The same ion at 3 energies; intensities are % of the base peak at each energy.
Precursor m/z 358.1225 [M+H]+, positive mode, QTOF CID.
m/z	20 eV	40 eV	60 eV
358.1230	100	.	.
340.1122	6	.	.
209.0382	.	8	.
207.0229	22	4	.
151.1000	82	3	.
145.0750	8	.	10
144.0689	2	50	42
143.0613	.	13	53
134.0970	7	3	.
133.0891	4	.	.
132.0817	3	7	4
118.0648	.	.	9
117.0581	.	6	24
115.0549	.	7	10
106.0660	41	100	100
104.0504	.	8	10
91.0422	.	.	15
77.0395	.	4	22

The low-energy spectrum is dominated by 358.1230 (C18H20N3O3S+), the high-energy spectrum by 106.0660 (C7H8N+).
Assign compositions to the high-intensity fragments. 151.1000 C9H13NO+; 144.0689 C9H8N2+; 143.0613 C9H7N2+; 117.0581 C8H7N+; 115.0549 C9H7+; 106.0660 C7H8N+; 91.0422 C6H5N+; 77.0395 C6H5+
Give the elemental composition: C18H19N3O3S
Inferred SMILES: CC(O)CN(c1ccccc1)S(=O)(=O)c1cnn(-c2ccccc2)c1
